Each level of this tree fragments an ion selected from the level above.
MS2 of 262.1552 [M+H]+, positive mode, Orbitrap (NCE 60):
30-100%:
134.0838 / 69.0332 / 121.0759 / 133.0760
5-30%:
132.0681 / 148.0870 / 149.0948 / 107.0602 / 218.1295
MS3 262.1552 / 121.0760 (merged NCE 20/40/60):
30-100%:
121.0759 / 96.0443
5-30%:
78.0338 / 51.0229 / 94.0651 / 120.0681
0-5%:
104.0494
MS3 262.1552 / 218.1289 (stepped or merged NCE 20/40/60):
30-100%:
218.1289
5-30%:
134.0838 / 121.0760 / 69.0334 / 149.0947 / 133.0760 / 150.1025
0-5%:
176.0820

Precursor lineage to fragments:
C14H20N3O2+, minus C7H11NO2 gives C7H9N2+
C14H20N3O2+, minus C2H4O gives C12H16N3O+
- Formula: C14H19N3O2
- SMILES: O=C(NCc1ccnc(N2CCOCC2)c1)C1CC1
